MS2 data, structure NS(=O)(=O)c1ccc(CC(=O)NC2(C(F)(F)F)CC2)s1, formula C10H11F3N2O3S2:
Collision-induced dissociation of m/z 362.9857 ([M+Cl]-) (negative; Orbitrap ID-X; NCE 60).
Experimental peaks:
61.9701|13 NOS-, 63.9619|4 O2S-, 77.9650|20 NO2S-, 78.9728|5 HNO2S-, 79.9806|100 H2NO2S-, 94.9956|10 C5H3S-, 175.9837|4 C5H6NO2S2-
